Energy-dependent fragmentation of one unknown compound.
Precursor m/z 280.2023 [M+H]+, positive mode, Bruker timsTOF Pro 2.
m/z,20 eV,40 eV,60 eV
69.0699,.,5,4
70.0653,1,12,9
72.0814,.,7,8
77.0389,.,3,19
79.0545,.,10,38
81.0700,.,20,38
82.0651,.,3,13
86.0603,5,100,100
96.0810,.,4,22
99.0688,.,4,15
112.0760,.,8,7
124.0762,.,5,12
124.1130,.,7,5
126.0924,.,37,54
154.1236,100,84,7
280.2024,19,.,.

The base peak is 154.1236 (C9H16NO+) when the collision energy is low and 86.0603 (C4H8NO+) when it is high.
{"fragments": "154.1236 C9H16NO+, 126.0924 C7H12NO+, 124.0762 C7H10NO+, 99.0688 C5H9NO+, 96.0810 C6H10N+, 86.0603 C4H8NO+, 82.0651 C5H8N+, 81.0700 C6H9+", "formula": "C15H25N3O2", "smiles": "CC(C)(C)c1nc(CN2CCOC(C3CCC3)C2)no1", "name": "4-[(5-tert-butyl-1,2,4-oxadiazol-3-yl)methyl]-2-cyclobutylmorpholine"}
